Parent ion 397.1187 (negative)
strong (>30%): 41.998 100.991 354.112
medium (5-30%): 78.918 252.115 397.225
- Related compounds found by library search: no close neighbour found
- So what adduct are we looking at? [M-H]-
- Provide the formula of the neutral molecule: C19H19ClN6O2
- What's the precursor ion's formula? C19H18ClN6O2-
- MS2 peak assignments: 354.112 C18H17ClN5O-; 252.115 C15H14N3O-; 100.991 C3H2ClN2-; 41.998 CNO-
- How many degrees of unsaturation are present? 13
- Which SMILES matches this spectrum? Cn1ncc2c1CCN(C(=O)c1ccc(Cn3cc(Cl)cn3)cc1)C2C(N)=O
- Instrument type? Orbitrap ID-X
- Collision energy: NCE 30
